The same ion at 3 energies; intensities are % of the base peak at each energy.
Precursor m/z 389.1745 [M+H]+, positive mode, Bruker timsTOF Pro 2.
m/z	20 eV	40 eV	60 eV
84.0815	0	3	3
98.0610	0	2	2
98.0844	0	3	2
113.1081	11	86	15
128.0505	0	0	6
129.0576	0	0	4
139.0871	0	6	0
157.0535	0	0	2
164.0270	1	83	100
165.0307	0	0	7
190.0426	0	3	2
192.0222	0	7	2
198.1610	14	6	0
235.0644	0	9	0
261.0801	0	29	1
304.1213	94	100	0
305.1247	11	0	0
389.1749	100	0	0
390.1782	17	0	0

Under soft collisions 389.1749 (C20H26ClN4O2+) leads; under hard collisions 164.0270 (C9H7ClN+) leads.
1. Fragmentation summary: 304.1213 C16H19ClN3O+; 261.0801 C14H14ClN2O+; 198.1610 C10H20N3O+; 164.0270 C9H7ClN+; 113.1081 C6H13N2+
2. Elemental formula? C20H25ClN4O2
3. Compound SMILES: CC(C(=O)NC1CC1)N1CCN(C(=O)Cc2c[nH]c3ccc(Cl)cc23)CC1
